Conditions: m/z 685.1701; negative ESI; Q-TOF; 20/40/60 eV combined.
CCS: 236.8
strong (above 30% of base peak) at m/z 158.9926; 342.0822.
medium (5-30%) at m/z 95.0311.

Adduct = [2M-H]-
Formula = C15H18FNO5S
Fragments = 342.0822 C15H17FNO5S-, 158.9926 C6H4FO2S-
Smiles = CC(CC(=O)N1CCCC1C(=O)O)S(=O)(=O)c1ccc(F)cc1
